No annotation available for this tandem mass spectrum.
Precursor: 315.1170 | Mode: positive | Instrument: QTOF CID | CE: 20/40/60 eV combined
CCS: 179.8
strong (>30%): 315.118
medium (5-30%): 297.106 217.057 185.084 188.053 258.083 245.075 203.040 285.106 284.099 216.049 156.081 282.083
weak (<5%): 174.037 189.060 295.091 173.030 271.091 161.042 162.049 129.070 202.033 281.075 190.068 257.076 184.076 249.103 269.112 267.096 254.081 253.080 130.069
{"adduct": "[M+H]+", "formula": "C17H18N2O2S", "smiles": "c1cc(-c2nc(C3CCCO3)sc2C)cc2c1N(C)C(=O)C2"}
